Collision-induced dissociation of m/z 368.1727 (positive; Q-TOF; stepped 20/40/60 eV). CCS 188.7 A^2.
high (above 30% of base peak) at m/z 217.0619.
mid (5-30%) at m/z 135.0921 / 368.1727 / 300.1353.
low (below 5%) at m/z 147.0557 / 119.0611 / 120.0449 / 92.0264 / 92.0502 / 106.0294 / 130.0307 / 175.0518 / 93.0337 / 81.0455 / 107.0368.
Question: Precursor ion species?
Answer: [M+H]+
Question: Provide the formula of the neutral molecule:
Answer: C19H21N5O3
Question: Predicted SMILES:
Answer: Cc1nc(COc2cccc(C(=O)N3CCCCC3c3cn[nH]c3)c2)no1
Question: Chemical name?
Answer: 1-{3-[(5-methyl-1,2,4-oxadiazol-3-yl)methoxy]benzoyl}-2-(1H-pyrazol-4-yl)piperidine
